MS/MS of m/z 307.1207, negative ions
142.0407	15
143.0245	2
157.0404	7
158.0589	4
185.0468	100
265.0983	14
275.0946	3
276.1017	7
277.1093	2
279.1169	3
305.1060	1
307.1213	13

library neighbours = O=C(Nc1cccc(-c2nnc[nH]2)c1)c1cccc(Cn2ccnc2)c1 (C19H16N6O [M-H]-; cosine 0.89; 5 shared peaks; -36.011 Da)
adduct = [M-H]-
formula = C17H16N4O2
smiles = COCc1cccc(C(=O)Nc2cccc(-c3nnc[nH]3)c2)c1
instrument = Bruker timsTOF Pro 2
collision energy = 40 eV
ccs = 177.7
